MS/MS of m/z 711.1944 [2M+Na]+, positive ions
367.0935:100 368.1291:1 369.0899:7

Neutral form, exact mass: 344.1040
Formula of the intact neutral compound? C17H17ClN4O2
Instrument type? Bruker timsTOF Pro 2
CE: 20 eV
Collision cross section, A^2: 245.0
